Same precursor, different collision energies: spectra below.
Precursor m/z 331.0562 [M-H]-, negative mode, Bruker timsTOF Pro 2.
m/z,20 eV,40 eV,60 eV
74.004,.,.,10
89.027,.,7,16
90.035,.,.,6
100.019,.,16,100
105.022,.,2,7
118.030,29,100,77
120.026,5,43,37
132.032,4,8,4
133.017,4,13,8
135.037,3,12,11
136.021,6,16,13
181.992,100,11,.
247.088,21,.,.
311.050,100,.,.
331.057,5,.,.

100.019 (C7H2N-) becomes the base peak at high energy, while 311.050 (C16H11N2O3S-) holds that role at low energy.
{"fragments": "311.050 C16H11N2O3S-; 120.026 C7H3FN-; 100.019 C7H2N-", "formula": "C16H13FN2O3S", "smiles": "N#Cc1ccc(S(=O)(=O)NC2c3ccccc3CC2O)c(F)c1"}
